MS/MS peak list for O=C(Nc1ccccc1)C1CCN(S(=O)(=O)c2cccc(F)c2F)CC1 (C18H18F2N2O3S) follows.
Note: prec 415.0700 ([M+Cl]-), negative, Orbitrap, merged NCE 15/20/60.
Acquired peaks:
medium (5–30 %) at m/z 44.9978 77.9650 [NO2S-] 113.0203 [C6H3F2-] 128.0314 171.9871 [C6H3FNO2S-].
tall (> 30 %) at m/z 112.9855 191.9927 379.0944 [C18H17F2N2O3S-] 415.0723.
